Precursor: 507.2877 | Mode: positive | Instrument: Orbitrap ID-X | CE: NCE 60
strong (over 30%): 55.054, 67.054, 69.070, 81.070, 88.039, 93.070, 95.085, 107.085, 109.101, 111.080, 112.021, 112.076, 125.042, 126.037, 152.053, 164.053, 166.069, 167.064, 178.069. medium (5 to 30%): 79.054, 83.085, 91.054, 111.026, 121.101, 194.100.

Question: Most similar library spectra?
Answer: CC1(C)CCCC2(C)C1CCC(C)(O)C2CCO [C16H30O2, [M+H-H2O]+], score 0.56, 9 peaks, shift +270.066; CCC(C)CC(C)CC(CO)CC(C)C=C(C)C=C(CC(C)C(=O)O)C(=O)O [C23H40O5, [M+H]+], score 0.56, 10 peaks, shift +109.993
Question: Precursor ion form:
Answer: [M+H]+
Question: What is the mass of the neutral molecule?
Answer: 506.2814
Question: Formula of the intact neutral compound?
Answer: C27H42N2O5S
Question: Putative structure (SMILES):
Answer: CC(=Cc1csc(C)n1)C1CC2OC2(C)CCCC(C)C(O)C(C)C(=O)C(C)(C)C(O)CC(=O)N1
Question: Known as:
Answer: Ixabepilone
